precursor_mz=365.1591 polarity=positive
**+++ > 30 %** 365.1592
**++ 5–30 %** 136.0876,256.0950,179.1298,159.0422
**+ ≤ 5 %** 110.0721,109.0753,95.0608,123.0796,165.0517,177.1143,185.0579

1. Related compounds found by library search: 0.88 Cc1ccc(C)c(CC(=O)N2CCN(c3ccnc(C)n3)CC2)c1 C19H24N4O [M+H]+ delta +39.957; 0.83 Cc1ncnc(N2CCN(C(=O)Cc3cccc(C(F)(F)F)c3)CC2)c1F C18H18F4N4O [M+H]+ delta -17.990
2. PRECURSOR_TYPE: [M+H]+
3. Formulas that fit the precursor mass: C17H26F2O4S (-0.4 ppm), C13H25N4O6P (+1.8 ppm), C18H19F3N4O (+2.0 ppm), C16H25FO8 (-4.2 ppm); 82 CHNOPSFCl formulas within 10 ppm
4. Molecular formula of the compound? C18H19F3N4O
5. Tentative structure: Cc1nccc(N2CCN(C(=O)Cc3cccc(C(F)(F)F)c3)CC2)n1
6. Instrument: Bruker timsTOF Pro 2
7. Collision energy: stepped 20/40/60 eV
8. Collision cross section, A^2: 175.9
